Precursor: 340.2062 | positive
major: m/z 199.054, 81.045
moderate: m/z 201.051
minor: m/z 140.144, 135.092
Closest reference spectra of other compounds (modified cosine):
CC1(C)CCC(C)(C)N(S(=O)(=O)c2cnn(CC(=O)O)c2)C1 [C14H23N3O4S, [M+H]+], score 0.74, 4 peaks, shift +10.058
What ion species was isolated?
[M+H]+
Exact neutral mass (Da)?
339.1980
Which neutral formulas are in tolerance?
C17H29N3O2S (+2.6 ppm), C10H26FN9OS (+7.1 ppm), C18H30NO3P (+7.6 ppm); 28 CHNOPSFCl formulas within 10 ppm
From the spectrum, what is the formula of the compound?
C17H29N3O2S
Which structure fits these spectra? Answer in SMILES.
CC(C)(C)CC1CCCN1Cc1cnn(C2CCS(=O)(=O)C2)c1
Name:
3-(4-{[2-(2,2-dimethylpropyl)pyrrolidin-1-yl]methyl}-1H-pyrazol-1-yl)-1lambda6-thiolane-1,1-dione
Instrument:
Bruker timsTOF Pro 2
Collision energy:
40 eV
CCS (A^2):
182.0
